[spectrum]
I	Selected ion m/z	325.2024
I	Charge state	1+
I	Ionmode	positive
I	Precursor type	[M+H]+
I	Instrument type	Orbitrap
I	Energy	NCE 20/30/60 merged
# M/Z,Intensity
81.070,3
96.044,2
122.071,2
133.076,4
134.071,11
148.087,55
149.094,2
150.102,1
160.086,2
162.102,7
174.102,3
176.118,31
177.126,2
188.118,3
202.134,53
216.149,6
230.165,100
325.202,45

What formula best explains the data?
C19H24N4O
Candidate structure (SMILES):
c1cc(OCC2CCCN(c3cc(C4CCC4)ncn3)C2)ccn1
